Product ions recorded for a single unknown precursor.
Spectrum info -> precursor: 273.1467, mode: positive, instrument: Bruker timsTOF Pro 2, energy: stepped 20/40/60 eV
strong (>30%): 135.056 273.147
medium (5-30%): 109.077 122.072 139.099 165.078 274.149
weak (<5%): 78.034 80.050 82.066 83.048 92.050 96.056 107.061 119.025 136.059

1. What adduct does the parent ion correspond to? [M+H]+
2. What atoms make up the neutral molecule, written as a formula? C13H16N6O
3. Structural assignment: c1(C)ccc(NC(=O)NC2CCc3ncnn3C2)cn1
